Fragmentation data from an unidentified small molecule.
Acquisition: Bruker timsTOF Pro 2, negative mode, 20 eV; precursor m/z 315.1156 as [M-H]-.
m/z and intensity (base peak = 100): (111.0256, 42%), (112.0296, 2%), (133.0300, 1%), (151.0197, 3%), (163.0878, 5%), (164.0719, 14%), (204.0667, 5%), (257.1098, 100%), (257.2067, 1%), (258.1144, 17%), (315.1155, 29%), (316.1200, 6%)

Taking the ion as [M-H]-, the neutral mass is 315.1156 + 1.0073 = 316.1229 Da.
52 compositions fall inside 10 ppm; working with C17H17FN2O3 (+1.8 ppm; RDBE 10).
My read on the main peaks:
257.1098 C15H14FN2O-, loss of C2H2O2
204.0667 C11H10NO3-, loss of C6H6FN
164.0719 C9H10NO2-, loss of C8H6FNO
163.0878 C9H11N2O-, loss of C8H5FO2
111.0256 C6H4FO-, loss of C11H12N2O2
Likely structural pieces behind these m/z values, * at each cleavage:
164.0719 *CC(=O)Nc1cccc(C(*)=O)c1
163.0878 *Nc1cccc(C(=O)NCC)c1
111.0256 *Oc1cccc(F)c1
The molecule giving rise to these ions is CCNC(=O)c1cccc(NC(=O)COc2cccc(F)c2)c1 (C17H17FN2O3).
Similar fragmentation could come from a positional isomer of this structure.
